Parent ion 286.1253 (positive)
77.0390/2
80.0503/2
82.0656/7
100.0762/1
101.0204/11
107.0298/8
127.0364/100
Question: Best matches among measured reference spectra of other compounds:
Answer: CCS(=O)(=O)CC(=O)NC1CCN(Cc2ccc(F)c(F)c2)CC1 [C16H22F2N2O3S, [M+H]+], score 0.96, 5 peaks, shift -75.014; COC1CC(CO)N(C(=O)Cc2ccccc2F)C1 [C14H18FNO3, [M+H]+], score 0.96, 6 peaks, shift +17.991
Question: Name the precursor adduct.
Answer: [M+H]+
Question: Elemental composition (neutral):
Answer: C14H17F2NO3
Question: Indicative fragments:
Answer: 77.0390 = phenyl
Question: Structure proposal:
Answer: COC1CC(CO)N(C(=O)Cc2c(F)cccc2F)C1
Question: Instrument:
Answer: Bruker timsTOF Pro 2
Question: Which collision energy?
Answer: 60 eV
Question: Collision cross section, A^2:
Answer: 158.2
